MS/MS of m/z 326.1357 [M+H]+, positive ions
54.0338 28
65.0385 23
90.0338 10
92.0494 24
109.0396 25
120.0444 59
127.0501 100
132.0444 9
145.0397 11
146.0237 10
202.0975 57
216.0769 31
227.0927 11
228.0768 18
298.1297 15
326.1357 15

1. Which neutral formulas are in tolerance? C11H20FN3O7 (-0.3 ppm), C15H15N7O2 (-0.9 ppm), C12H24FN3O2S2 (-3.0 ppm); 23 CHNOPSFCl formulas within 5 ppm
2. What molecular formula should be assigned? C15H15N7O2
3. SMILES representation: Cn1ccnc1C(=O)c1ccc(NC(=O)CCn2cnnn2)cc1
4. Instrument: Orbitrap ID-X, MSn scans merged into one pseudo-MS2
5. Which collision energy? merged NCE 20/30/40/60
